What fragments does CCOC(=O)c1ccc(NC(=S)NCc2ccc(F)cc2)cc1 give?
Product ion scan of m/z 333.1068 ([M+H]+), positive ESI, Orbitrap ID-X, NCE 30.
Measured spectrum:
109.045;100.0
138.055;5.2
166.086;12.6
191.081;13.0
208.043;2.0
333.107;4.3
